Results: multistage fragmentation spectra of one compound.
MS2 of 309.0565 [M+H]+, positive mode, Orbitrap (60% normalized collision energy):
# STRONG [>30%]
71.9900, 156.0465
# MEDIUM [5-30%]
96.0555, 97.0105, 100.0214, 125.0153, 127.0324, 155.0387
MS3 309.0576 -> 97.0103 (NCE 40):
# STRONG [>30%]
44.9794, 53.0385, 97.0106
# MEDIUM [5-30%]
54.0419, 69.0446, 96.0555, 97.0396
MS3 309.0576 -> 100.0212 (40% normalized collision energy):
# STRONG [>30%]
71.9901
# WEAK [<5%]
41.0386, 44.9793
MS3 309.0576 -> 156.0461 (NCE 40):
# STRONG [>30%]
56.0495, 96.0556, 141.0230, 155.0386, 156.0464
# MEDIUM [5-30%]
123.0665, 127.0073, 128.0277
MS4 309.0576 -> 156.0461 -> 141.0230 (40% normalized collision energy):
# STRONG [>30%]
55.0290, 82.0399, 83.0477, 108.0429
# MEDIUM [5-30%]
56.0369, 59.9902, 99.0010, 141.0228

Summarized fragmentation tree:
C13H14ClN4OS+ -(C8H6ClO)-> C5H8N4S+ -(CH3)-> C4H5N4S+
- Top-ranked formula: C13H13ClN4OS
- SMILES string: O=C(CSC1=NNC2=NCCCN21)c1ccc(Cl)cc1
